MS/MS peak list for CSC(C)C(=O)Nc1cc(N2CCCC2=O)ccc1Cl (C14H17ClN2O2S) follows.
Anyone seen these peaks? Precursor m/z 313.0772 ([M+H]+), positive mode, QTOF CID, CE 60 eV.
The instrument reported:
strong (>30%): 75.0268 [C3H7S+] 121.0770 176.0952 [C10H12N2O+]
medium (5-30%): 69.0339 [C4H5O+] 90.0344 [C6H4N+] 93.0581 117.0582 [C8H7N+] 120.0685 [C7H8N2+] 126.0112 [C6H5ClN+] 128.0500 [C9H6N+] 130.0657 [C9H8N+] 132.0689 [C8H8N2+] 142.0299 [C9H4NO+] 147.0929 148.0998 [C9H12N2+] 155.0380 [C7H8ClN2+] 158.0856 175.0867 [C10H11N2O+] 211.0625 [C10H12ClN2O+]
Collision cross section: 169.7
